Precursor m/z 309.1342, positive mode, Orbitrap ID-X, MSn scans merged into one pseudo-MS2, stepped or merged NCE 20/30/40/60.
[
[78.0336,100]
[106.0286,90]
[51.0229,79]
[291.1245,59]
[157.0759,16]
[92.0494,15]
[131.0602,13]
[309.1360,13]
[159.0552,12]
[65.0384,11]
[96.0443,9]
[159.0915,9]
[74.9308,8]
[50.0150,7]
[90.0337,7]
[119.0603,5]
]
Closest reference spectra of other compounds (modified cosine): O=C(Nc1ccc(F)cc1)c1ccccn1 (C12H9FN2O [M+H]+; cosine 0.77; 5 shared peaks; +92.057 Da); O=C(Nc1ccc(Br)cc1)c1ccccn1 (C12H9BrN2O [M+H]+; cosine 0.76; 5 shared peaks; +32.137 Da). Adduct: [M+H]+. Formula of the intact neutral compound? C17H16N4O2. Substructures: amide, benzene ring, pyridine, pyrazole. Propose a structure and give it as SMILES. O=c1c(NC(=O)c2cccnc2)c(C)n(C)n1-c1ccccc1. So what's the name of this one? nifenazone.
